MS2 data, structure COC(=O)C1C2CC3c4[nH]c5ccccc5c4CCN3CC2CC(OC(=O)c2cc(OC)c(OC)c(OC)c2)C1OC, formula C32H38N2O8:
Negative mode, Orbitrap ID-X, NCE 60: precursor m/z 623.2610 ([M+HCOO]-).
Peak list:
- >30%: 137.0239; 153.0552; 181.0135; 211.0603
- 5-30%: 49.0080; 81.0343; 109.0290; 122.0006; 123.0084; 137.9952; 152.0473; 155.0345; 183.0919; 221.1075; 301.1339; 547.2061
